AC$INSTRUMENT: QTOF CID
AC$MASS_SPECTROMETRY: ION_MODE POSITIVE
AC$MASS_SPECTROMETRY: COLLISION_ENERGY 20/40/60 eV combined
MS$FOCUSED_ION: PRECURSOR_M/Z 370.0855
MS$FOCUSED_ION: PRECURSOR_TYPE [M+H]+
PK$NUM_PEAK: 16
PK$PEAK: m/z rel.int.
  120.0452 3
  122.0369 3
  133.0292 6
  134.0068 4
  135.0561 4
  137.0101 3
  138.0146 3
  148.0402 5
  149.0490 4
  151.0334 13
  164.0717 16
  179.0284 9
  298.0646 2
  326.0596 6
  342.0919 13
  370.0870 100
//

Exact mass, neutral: 369.0783. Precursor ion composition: C18H16N3O4S+. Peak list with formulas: 342.0919 C17H16N3O3S+, 326.0596 C16H12N3O3S+. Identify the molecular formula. C18H15N3O4S. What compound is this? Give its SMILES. COc1ccc(-c2nc3sc(=Cc4ccc(C)o4)c(=O)n3n2)cc1OC.
